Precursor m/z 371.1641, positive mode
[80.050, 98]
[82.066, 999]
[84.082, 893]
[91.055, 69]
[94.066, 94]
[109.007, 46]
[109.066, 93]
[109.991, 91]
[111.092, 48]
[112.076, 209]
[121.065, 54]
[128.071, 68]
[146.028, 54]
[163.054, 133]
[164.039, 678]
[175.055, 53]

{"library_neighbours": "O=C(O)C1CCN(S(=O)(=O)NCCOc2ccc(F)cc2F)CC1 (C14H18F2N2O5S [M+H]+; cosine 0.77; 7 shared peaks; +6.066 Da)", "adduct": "[M+H]+", "candidate_formulas": "C15H20F2N6O3 (+0.9 ppm), C17H26N2O5S (+1.6 ppm), C10H24ClFN10S (-2.8 ppm), C15H23FN6O2S (-5.1 ppm), C21H18N6O (+7.1 ppm); 85 CHNOPSFCl formulas within 10 ppm", "formula": "C17H26N2O5S", "precursor_ion": "C17H27N2O5S+", "fragments": "164.039 C5H10NO3S+, 112.076 C6H10NO+, 84.082 C5H10N+, 82.066 C5H8N+, 80.050 C5H6N+", "smiles": "CCC(CNS(=O)(=O)N1CCC(C(=O)O)CC1)Oc1cccc(C)c1", "instrument": "Bruker timsTOF Pro 2", "collision_energy": "60 eV", "ccs": "180.6"}
